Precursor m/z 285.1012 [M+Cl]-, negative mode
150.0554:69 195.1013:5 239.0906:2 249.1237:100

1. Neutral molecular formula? C13H18N2O3
2. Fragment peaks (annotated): 249.1237 C13H17N2O3-; 150.0554 C8H8NO2-
3. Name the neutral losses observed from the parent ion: ClH (hydrogen chloride) to 249.1237
4. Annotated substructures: carboxylic acid, urea, benzene ring
5. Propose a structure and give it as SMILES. Cc1ccc(C(=O)O)cc1NC(=O)NC(C)(C)C
6. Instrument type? Orbitrap ID-X
7. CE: NCE 20
